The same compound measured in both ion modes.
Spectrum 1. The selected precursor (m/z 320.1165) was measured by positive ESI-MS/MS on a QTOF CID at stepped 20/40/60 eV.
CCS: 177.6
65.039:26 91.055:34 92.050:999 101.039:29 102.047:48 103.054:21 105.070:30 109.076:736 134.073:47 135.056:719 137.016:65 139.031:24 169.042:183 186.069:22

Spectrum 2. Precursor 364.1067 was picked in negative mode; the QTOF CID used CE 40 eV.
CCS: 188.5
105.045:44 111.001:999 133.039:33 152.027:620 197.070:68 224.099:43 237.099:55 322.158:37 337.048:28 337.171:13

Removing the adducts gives 319.1092 from 320.1165 as [M+H]+; 319.1085 from 364.1067 as [M+HCOO]-.
Which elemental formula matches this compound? C16H18ClN3O2. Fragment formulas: from the [M+H]+ precursor, 169.042 C9H10ClO+; 137.016 C8H6Cl+; 135.056 C7H7N2O+; 109.076 C6H9N2+; 92.050 C6H6N+. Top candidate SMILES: COCC(NC(=O)NCc1ccccn1)c1ccc(Cl)cc1. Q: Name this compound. 1-[1-(4-chlorophenyl)-2-methoxyethyl]-3-[(pyridin-2-yl)methyl]urea.
